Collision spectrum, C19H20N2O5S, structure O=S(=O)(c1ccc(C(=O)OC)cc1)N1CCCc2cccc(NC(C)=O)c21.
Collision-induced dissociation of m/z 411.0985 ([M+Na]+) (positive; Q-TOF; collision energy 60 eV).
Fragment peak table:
90.0308/0.055
94.0307/0.133 <C2H8NOS+>
103.0538/0.053 <C8H7+>
120.0820/0.049 <C8H10N+>
130.0655/1.000 <C9H8N+>
147.0920/0.604 <C9H11N2+>
159.0342/0.080
161.0750/0.043
161.1088/0.066 <C10H13N2+>
162.0751/0.052
198.0706/0.043
255.0828/0.081
CCS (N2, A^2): 195.1
